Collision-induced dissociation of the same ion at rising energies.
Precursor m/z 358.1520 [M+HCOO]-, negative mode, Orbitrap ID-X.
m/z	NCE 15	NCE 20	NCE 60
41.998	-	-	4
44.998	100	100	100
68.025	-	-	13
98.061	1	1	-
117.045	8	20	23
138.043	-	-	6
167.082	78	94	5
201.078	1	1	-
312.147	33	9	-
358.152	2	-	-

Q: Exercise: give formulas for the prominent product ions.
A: 312.147 C16H18N5O2-, 167.082 C8H11N2O2-, 117.045 C7H5N2-, 68.025 C2H2N3-
Q: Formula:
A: C16H19N5O2
Q: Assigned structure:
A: CNC(=O)C1CCCCN1C(=O)c1ccc(-n2cnnc2)cc1
